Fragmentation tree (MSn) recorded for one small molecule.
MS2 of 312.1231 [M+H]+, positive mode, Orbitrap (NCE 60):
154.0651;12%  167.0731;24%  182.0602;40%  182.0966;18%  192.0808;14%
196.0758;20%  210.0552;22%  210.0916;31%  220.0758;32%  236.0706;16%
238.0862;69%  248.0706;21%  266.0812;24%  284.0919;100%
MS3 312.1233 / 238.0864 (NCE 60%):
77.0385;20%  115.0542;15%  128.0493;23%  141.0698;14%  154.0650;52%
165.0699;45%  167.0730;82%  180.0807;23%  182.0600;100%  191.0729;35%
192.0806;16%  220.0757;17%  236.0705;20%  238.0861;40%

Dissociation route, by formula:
C18H18NO4+, minus C3H6O2 gives C15H12NO2+
FORMULA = C18H17NO4
SMILES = CCOC(=O)c1cc2c(n(-c3ccccc3)c1=O)CCCC2=O
